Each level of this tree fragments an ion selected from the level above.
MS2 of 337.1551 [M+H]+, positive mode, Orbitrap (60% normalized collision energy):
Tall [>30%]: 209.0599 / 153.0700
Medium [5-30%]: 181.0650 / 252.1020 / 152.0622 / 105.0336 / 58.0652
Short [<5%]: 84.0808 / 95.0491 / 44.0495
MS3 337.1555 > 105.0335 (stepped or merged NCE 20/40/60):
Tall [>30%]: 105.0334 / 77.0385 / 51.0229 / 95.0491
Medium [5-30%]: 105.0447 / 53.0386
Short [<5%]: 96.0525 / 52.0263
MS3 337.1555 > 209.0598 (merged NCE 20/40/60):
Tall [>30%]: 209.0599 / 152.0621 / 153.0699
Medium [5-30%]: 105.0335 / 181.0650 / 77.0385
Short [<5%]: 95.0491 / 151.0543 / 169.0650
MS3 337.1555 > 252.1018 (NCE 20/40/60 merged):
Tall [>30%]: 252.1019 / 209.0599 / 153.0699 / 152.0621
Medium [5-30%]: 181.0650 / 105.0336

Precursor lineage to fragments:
C20H21N2O3+ -(C13H16N2O2)-> C7H5O+
C20H21N2O3+ -(C6H12N2O)-> C14H9O2+
C20H21N2O3+ -(C4H7NO)-> C16H14NO2+
{"formula": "C20H20N2O3", "smiles": "CC1(C)C(=O)NCCN1C(=O)c1ccc(C(=O)c2ccccc2)cc1"}
